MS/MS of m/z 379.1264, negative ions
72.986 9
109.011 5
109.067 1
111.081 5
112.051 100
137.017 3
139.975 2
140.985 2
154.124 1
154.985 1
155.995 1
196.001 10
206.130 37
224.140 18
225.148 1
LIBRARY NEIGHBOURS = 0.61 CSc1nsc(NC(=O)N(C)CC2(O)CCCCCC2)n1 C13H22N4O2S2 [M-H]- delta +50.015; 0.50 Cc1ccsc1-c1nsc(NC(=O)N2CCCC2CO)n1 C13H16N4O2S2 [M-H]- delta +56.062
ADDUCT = [M-H]-
CANDIDATE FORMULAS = C17H24N4O2S2 (-1.0 ppm), C16H20N4O7 (+1.3 ppm), C20H26ClO3P (+7.5 ppm), C16H25FO7S (+8.3 ppm); 127 CHNOPSFCl formulas within 10 ppm
FORMULA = C17H24N4O2S2
PRECURSOR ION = C17H23N4O2S2-
SMILES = Cc1ccsc1-c1nsc(NC(=O)N(C)CC2(O)CCCCCC2)n1
INSTRUMENT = Bruker timsTOF Pro 2
COLLISION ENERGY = 60 eV
CCS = 199.0
